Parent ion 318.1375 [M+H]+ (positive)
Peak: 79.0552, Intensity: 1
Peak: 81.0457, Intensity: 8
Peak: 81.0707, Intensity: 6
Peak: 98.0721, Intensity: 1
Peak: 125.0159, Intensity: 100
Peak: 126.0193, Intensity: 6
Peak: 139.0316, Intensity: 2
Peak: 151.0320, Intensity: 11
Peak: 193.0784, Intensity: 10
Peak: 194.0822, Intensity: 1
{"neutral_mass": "317.1295", "candidate_formulas": "C17H20ClN3O (+2.3 ppm), C11H21F2NO7 (+5.1 ppm), C14H24ClN3OS (-8.3 ppm), C14H20FNO6 (+8.7 ppm); 42 CHNOPSFCl formulas within 10 ppm", "formula": "C17H20ClN3O", "smiles": "O=C(NCc1ncc[nH]1)C1(c2cccc(Cl)c2)CCCCC1", "instrument": "Bruker timsTOF Pro 2", "collision_energy": "40 eV", "ccs": "178.3"}
